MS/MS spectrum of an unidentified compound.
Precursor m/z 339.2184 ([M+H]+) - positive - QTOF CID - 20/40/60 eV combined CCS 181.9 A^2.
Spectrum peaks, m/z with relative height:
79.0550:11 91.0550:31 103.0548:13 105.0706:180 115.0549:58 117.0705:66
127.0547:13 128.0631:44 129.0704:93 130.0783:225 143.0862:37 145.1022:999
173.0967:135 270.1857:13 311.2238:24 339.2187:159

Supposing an [M+H]+ ion, M works out to 339.2184 - 1.0073 = 338.2111 Da.
Formula: C20H26N4O, +1.4 ppm, RDBE 10 (one of 26 candidates at 10 ppm).
Main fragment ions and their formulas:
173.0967 C12H13O+, loss of C8H14N4
145.1022 C11H13+, loss of C9H14N4O
130.0783 C10H10+, loss of C10H17N4O
129.0704 C10H9+, loss of C10H18N4O
105.0706 C8H9+, loss of C12H18N4O
Fragment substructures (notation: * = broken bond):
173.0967 *C(=O)C1(c2cc(C)cc(C)c2)CC1
145.1022 *C1(c2cc(C)cc(C)c2)CC1
105.0706 *c1cc(C)cc(C)c1
Match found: C20H26N4O / Cc1cc(C)cc(C2(C(=O)N3CCC(Cn4cncn4)CC3)CC2)c1
